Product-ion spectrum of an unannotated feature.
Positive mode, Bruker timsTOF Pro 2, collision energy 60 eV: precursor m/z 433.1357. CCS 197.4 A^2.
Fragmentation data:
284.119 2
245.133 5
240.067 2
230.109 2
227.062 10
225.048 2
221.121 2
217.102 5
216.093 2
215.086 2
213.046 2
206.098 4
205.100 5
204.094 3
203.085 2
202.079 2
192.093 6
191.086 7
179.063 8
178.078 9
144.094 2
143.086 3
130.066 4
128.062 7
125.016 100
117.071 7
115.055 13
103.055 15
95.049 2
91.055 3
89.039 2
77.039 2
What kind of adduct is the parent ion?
[M+H]+
What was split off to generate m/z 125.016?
C15H20N2O3S
Candidate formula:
C22H25ClN2O3S
Contained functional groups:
amide; sulfonamide; benzene ring; aryl chloride
Any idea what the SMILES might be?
CNS(=O)(=O)c1cccc2c1CCN(C(=O)C1(c3cccc(Cl)c3)CCCC1)C2
